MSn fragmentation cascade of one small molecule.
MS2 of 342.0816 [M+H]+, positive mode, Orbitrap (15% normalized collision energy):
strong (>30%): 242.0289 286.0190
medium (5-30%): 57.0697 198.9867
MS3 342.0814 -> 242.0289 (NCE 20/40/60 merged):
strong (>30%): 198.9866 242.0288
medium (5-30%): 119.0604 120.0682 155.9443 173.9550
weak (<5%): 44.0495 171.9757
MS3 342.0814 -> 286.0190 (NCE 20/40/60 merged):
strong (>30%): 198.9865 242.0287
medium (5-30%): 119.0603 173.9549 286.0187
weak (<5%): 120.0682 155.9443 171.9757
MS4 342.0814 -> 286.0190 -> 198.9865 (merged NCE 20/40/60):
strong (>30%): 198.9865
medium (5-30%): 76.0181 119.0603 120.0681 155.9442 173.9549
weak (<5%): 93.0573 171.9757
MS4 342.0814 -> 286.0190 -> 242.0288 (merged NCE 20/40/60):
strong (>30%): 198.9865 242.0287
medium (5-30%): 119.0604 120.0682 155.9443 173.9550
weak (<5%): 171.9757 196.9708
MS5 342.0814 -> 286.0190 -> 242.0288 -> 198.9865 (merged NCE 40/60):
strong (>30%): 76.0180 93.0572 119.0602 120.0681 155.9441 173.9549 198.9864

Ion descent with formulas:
C14H21BrN3O2+ -(C5H8O2)-> C9H13BrN3+
C14H21BrN3O2+ -(C4H8)-> C10H13BrN3O2+ -(C3H5NO2)-> C7H8BrN2+
C14H21BrN3O2+ -(C4H8)-> C10H13BrN3O2+ -(CO2)-> C9H13BrN3+ -(C2H5N)-> C7H8BrN2+
Provide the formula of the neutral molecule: C14H20BrN3O2
Which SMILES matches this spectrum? N1(C(=O)OC(C)(C)C)CCN(c2ccc(Br)cn2)CC1
